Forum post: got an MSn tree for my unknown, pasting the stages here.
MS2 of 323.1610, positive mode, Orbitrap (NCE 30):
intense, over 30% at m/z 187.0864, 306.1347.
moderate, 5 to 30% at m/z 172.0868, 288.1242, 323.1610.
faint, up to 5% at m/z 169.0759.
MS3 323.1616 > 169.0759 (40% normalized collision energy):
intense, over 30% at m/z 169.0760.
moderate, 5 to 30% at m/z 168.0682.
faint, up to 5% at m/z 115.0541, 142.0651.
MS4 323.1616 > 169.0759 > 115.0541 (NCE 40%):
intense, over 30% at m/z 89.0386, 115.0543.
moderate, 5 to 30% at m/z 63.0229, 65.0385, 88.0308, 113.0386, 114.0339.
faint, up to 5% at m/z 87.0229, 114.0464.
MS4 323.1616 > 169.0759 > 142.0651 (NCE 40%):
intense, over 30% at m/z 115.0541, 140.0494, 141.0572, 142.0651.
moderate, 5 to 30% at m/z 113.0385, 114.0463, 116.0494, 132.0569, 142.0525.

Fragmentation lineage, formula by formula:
C17H19N6O+ -(C6H10N4O)-> C11H9N2+ -(C2H2N2)-> C9H7+
C17H19N6O+ -(C6H10N4O)-> C11H9N2+ -(CHN)-> C10H8N+
Which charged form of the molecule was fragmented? [M+H]+
Predicted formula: C17H18N6O
Compound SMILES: NC(=O)c1cnccc1N1CCC(c2nnc3ccccn23)CC1
